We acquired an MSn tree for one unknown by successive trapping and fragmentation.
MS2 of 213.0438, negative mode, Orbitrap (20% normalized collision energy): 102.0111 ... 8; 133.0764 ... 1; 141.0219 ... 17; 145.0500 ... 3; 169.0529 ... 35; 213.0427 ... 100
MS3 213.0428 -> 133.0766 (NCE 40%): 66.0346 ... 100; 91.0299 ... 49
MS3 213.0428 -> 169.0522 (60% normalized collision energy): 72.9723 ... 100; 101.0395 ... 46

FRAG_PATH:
C9H10ClN2O2- -(CHClO2)-> C8H9N2-
1. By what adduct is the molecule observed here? [M-H]-
2. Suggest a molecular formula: C9H11ClN2O2
3. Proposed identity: 2-(4-chloro-3-cyclopropyl-1H-pyrazol-1-yl)propanoic acid
4. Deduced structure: CC(C(=O)O)n1cc(Cl)c(C2CC2)n1
